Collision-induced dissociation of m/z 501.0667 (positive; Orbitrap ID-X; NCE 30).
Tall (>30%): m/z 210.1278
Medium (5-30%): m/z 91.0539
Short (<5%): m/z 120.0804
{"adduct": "[M+H]+", "formula": "C23H21IN2O3", "smiles": "c1(I)ccc(NC(=O)C(Cc2ccccc2)NCc2ccccc2)c(C(=O)O)c1"}
